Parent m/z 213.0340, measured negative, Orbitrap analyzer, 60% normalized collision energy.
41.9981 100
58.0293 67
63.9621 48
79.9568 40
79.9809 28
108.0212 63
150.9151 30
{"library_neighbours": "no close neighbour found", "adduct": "[M-H]-", "neutral_mass": "214.0412", "candidate_formulas": "C8H10N2O3S (+0.3 ppm), C6H4F2N6O (-0.9 ppm), C8H7F5O (-2.0 ppm), C6H12FO5P (+3.0 ppm); 10 CHNOPSFCl formulas within 5 ppm", "formula": "C8H10N2O3S", "fragments": "63.9621 O2S-, 58.0293 C2H4NO-, 41.9981 CNO-", "class": "Benzenesulfonamides", "groups": "amide; aniline nitrogen; sulfonamide; benzene ring", "name": "sulfacetamide", "smiles": "CC(=O)NS(=O)(=O)c1ccc(N)cc1"}
